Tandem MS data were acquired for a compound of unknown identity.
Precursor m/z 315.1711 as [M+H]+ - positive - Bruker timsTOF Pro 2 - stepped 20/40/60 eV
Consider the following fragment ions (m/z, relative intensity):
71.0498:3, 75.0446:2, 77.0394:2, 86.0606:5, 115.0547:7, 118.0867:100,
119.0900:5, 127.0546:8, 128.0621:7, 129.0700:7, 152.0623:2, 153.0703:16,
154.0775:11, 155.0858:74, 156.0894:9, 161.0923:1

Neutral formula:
C18H22N2O3
Structure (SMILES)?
COC1COCC1NC(=O)NC(C)c1cccc2ccccc12
